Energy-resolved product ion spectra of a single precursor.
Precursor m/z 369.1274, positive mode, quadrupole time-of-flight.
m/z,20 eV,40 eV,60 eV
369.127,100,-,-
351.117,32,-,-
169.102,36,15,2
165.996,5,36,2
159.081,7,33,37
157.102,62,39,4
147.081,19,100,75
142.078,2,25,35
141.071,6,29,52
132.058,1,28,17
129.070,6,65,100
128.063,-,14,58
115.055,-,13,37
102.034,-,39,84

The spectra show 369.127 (C20H21N2O3S+) as the strongest signal at low energy, with 129.070 (C10H9+) taking its place at high energy.
Q: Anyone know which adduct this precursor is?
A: [M+H]+
Q: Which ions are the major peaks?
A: 351.117 C20H19N2O2S+, 169.102 C13H13+, 165.996 C7H4NO2S+, 159.081 C11H11O+, 157.102 C12H13+, 147.081 C10H11O+, 142.078 C11H10+, 141.071 C11H9+
Q: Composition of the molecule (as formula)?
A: C20H20N2O3S
Q: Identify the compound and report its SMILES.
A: N#Cc1cccc(S(=O)(=O)N2CCC3(CC2)OCCc2ccccc23)c1
Q: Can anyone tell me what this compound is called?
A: 3-({3,4-dihydrospiro[2-benzopyran-1,4'-piperidin]-1'-yl}sulfonyl)benzonitrile
